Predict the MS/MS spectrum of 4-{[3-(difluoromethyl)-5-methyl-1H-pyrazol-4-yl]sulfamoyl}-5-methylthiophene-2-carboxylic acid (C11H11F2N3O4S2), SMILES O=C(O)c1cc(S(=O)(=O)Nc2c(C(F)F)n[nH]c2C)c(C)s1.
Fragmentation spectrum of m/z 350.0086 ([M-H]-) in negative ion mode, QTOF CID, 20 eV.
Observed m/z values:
266.0066 1.00 (C10H8N3O2S2-)
160.9738 0.42 (C5H5O2S2-)
330.0020 0.28 (C11H9FN3O4S2-)
286.0115 0.18 (C10H9FN3O2S2-)
202.0436 0.06
186.0676 0.05
190.0447 0.05
222.0157 0.04
306.0198 0.03 (C10H10F2N3O2S2-)
188.0289 0.03
97.0112 0.03
135.0154 0.02
